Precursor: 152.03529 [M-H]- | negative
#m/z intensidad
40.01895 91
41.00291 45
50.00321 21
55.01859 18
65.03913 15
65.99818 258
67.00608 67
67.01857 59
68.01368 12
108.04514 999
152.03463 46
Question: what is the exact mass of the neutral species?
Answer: 153.0426
Question: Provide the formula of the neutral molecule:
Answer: C7H7NO3
Question: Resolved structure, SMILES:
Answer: O=C(O)c1cnoc1C1CC1
Question: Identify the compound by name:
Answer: 5-Cyclopropylisoxazole-4-carboxylic acid
Question: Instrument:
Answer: Orbitrap ID-X, MSn scans merged into one pseudo-MS2
Question: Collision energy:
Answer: merged NCE 15/20/40/60
